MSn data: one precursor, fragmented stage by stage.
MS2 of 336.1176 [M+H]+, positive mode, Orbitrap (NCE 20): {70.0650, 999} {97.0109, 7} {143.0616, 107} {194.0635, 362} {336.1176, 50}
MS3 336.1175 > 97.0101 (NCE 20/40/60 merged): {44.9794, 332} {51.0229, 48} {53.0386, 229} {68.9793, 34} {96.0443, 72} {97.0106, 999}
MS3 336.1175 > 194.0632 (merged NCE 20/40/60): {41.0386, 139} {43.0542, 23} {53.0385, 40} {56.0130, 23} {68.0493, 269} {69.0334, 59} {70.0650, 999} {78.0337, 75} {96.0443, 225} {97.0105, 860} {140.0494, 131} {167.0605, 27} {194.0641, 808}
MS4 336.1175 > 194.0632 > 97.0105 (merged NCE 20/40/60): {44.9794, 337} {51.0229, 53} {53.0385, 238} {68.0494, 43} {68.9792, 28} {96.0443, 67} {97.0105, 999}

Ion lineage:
C16H19FN3O2S+ -(C11H14FN3O2)-> C5H5S+
C16H19FN3O2S+ -(C6H7FN2O)-> C10H12NOS+ -(C5H7NO)-> C5H5S+
Formula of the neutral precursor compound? C16H18FN3O2S. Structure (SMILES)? CCc1ncnc(OC2CCN(C(=O)Cc3ccsc3)C2)c1F.
